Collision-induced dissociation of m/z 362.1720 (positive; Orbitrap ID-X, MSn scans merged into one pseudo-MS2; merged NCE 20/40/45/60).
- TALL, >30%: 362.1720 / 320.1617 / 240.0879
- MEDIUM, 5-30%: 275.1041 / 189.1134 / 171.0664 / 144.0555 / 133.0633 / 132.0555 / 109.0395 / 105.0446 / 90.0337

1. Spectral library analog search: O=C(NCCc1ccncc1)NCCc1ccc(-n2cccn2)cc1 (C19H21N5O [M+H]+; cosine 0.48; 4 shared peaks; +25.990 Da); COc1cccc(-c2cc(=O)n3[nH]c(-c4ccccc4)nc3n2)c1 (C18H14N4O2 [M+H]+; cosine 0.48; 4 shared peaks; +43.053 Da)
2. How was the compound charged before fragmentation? [M+H]+
3. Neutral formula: C19H19N7O
4. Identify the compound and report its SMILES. CCn1cc(C2CC(=O)Nc3c2c(C)nn3-c2nc3ccccc3[nH]2)cn1
5. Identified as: 1-(1H-1,3-BENZODIAZOL-2-YL)-4-(1-ETHYL-1H-PYRAZOL-4-YL)-3-METHYL-1H,4H,5H,6H,7H-PYRAZOLO[3,4-B]PYRIDIN-6-ONE
